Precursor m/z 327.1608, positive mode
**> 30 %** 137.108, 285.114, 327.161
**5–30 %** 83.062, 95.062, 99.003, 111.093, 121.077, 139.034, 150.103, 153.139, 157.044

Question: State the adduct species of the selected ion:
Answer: [M+H]+
Question: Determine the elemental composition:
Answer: C13H22N6O2S
Question: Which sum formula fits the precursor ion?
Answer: C13H23N6O2S+
Question: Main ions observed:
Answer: 285.114 C10H17N6O2S+; 157.044 C6H9N2OS+; 153.139 C9H17N2+; 137.108 C8H13N2+; 111.093 C6H11N2+
Question: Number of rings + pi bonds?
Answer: 6
Question: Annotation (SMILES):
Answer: CC(C)c1cnc(S(=O)(=O)C(C)c2nnnn2C)n1C(C)C
Question: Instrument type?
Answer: Bruker timsTOF Pro 2
Question: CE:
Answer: 20/40/60 eV combined
Question: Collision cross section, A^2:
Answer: 173.3
